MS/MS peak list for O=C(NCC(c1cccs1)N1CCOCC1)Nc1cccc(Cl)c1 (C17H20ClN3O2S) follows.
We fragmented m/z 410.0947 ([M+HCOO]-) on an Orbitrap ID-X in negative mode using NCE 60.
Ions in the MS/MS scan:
41.9980 24 CNO-
44.9976 11
126.0108 100
